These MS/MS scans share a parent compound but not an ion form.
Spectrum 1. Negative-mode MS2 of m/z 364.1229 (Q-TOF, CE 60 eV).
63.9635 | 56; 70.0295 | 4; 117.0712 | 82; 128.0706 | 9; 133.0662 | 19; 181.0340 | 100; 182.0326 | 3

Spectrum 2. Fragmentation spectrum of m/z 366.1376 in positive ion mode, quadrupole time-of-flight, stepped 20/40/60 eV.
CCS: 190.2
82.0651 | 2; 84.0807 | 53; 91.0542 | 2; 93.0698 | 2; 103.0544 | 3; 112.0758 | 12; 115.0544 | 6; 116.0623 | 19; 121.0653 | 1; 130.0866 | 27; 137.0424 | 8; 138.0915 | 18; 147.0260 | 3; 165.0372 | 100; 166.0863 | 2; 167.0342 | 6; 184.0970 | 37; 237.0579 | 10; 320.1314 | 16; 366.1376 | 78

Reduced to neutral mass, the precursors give 365.1302 from 364.1229 as [M-H]-; 365.1303 from 366.1376 as [M+H]+.
formula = C18H23NO5S
fragments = from the [M-H]- precursor, 181.0340 C9H9O2S-; 128.0706 C6H10NO2-; 117.0712 C9H9-; 70.0295 C3H4NO-; 63.9635 O2S-
smiles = CC1(C(=O)O)CCN(C(=O)CCS(=O)(=O)c2ccc3c(c2)CCC3)C1
